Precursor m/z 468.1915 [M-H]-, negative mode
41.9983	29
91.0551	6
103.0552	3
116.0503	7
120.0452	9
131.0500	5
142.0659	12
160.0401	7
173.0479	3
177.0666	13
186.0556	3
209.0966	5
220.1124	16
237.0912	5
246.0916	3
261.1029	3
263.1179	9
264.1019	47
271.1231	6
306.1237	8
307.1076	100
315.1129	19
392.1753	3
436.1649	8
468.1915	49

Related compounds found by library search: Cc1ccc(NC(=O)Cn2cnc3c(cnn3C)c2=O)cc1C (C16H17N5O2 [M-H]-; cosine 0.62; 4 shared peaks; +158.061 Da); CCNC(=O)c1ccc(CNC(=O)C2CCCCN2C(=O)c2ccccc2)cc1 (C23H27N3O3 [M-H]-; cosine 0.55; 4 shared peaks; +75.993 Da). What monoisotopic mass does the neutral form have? 469.2002. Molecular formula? C28H27N3O4. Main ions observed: 315.1129 C20H15N2O2-, 307.1076 C18H15N2O3-, 264.1019 C17H14NO2-, 177.0666 C9H9N2O2-, 41.9983 CNO-. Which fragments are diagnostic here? 41.9983 = cyanate. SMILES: COC(=O)C(Cc1ccccc1)NC(=O)C(Cc1c[nH]c2ccccc12)NC(=O)c1ccccc1. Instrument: Orbitrap ID-X, MSn scans merged into one pseudo-MS2. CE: NCE 20/30/40/60 merged.
